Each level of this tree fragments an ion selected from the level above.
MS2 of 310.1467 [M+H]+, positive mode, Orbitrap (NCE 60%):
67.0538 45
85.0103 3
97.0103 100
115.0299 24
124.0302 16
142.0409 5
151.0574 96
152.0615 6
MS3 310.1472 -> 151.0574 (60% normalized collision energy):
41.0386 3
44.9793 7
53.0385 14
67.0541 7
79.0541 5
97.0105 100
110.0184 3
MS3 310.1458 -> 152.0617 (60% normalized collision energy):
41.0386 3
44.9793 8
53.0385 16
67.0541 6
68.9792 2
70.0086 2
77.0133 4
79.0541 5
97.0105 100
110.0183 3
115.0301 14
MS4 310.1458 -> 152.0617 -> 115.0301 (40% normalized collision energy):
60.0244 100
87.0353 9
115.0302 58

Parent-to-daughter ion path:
C16H24NO3S+ -(C7H13NO3)-> C9H11S+
Formula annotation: C16H23NO3S
Molecular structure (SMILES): CN(CC1COCCO1)C(=O)C1(c2cccs2)CCCC1
